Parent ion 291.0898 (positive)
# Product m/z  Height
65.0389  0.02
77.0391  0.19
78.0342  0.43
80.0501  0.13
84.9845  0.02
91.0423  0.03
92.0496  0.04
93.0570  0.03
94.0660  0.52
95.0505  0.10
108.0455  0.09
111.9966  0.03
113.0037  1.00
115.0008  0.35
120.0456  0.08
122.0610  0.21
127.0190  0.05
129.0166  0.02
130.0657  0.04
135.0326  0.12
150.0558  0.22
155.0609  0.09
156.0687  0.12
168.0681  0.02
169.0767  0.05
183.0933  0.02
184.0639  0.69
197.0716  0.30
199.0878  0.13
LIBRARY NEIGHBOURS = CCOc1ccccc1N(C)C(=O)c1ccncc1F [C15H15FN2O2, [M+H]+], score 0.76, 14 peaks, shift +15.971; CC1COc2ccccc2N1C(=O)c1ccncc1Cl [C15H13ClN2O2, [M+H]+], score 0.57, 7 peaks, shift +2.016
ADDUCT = [M+H]+
CANDIDATE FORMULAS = C12H18O6S (+0.4 ppm), C15H15ClN2O2 (+1.1 ppm), C13H20ClO3P (-4.6 ppm), C9H20Cl2N2O4 (+8.7 ppm); 52 CHNOPSFCl formulas within 10 ppm
FORMULA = C15H15ClN2O2
PRECURSOR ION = C15H16ClN2O2+
FRAGMENTS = 113.0037 C8HO+, 94.0660 C6H8N+, 78.0342 C5H4N+
RDBE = 9
SMILES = CCOc1ccccc1N(C)C(=O)c1ccncc1Cl
INSTRUMENT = Bruker timsTOF Pro 2
COLLISION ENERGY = 60 eV
CCS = 163.6
